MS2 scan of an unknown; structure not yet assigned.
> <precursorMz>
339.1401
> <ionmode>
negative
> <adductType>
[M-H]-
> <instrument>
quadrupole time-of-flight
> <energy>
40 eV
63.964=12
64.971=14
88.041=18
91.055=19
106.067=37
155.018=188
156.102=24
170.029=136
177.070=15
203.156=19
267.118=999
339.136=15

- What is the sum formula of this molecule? C16H24N2O4S
- Which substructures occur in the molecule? amide, methoxy, sulfonamide, benzene ring, piperidine
- Write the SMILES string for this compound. COCC(=O)N1CCCC(CNS(=O)(=O)c2ccc(C)cc2)C1
